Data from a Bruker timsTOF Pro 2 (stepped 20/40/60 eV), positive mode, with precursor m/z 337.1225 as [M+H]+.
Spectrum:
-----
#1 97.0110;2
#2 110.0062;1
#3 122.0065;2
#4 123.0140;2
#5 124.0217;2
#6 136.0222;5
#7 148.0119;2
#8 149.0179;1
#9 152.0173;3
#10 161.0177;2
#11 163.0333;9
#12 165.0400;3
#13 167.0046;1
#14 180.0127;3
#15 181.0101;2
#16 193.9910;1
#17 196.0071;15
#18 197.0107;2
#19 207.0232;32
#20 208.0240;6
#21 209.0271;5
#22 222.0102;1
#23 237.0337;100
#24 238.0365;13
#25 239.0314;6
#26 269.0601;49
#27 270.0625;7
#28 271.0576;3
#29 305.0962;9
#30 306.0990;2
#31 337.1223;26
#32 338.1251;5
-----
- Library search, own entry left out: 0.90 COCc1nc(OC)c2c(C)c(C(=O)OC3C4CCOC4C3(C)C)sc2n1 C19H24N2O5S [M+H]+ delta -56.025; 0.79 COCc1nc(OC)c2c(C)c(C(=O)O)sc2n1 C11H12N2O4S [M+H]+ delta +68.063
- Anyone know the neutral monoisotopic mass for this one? 336.1144
- Candidate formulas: C13H18F6O3 (-2.4 ppm), C16H20N2O4S (+2.5 ppm), C16H23ClF2OS (+7.7 ppm), C21H20O2S (-9.5 ppm); 79 CHNOPSFCl formulas within 10 ppm
- Which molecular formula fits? C16H20N2O4S
- Substructures: ester; methoxy; thiophene; pyrimidine
- What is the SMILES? COCc1nc(OC)c2c(C)c(C(=O)OC3CCCC3)sc2n1
